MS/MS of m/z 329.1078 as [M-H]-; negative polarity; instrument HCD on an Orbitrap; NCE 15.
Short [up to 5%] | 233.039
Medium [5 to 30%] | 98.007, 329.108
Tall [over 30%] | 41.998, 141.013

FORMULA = C16H18N4O2S
DIAGNOSTIC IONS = 41.998 = cyanate
GROUPS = urea; furan; thiophene; pyrazole
SMILES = Cc1cc(C)n(C(CNC(=O)Nc2cccs2)c2ccco2)n1
